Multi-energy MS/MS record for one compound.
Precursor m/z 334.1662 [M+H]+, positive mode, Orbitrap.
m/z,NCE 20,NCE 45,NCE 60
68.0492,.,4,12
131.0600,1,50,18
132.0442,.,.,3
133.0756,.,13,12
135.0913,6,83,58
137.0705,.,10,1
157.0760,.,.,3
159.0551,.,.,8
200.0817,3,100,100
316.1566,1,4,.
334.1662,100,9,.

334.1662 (C19H20N5O+) rules the low-energy spectrum, and 200.0817 (C11H10N3O+) rules the high-energy one.
Q: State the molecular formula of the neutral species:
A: C19H19N5O
Q: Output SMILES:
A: Cc1cc(C(=O)Nc2cc(C)nn2-c2ccccc2)nc(C2CC2)n1
